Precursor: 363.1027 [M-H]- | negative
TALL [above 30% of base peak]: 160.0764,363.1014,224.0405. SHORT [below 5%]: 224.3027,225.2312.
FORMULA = C17H20N2O5S
GROUPS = lactam, methoxy, sulfonamide, benzene ring, furan
SMILES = COCC(NS(=O)(=O)c1ccc2c(c1)CCCC(=O)N2)c1ccco1
INSTRUMENT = Bruker timsTOF Pro 2
COLLISION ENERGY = 20/40/60 eV combined
CCS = 198.0
